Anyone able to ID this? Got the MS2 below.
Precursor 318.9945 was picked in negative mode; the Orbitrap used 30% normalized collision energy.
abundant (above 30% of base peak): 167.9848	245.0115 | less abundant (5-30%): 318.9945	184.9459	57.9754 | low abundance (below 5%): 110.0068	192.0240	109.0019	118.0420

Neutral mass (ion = [M-H]-): 318.9945 + 1.0073 = 320.0018 Da.
Note: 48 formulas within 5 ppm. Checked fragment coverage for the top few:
C9H10Cl2N6OS +1.2 ppm, 99%
C10H7F3N4OS2 +1.4 ppm, 100%
C7H8F4N4O2S2 -2.2 ppm, 100%
C9H9ClF4N2O2S +2.6 ppm, 100%
C8H9F4N2O3PS +3.2 ppm, 100%
Explained-intensity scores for C10H7F3N4OS2 and C7H8F4N4O2S2 are indistinguishable; the molecular formula is C10H7F3N4OS2 (+1.4 ppm, RDBE 8).
So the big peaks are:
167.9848 C3HF3N3S-, loss of C7H5NOS
110.0068 C5H4NS-, loss of C5H2F3N3OS
57.9754 CNS-, loss of C9H6F3N3OS
Product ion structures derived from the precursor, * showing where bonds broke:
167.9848 *Nc1nnc(C(F)(F)F)s1
110.0068 *Sc1ccccn1
The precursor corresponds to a C10H7F3N4OS2 species with structure O=C(CSc1ccccn1)Nc1nnc(C(F)(F)F)s1.
